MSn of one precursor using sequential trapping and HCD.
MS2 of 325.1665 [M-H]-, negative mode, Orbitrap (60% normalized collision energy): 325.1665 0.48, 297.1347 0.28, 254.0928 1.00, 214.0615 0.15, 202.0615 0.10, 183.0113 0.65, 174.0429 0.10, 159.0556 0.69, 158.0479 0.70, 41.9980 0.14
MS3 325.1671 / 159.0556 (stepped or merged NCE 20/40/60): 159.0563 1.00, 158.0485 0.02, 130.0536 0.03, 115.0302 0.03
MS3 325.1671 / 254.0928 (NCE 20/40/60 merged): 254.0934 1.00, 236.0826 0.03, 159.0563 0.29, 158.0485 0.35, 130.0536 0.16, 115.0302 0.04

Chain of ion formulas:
C18H21N4O2-, minus C9H14N2O gives C9H7N2O-
C18H21N4O2-, minus C4H9N gives C14H12N3O2-
formula	C18H22N4O2
smiles	Cc1ccc2c(=O)c(C(=O)N3CCC(N4CCCC4)C3)c[nH]c2n1
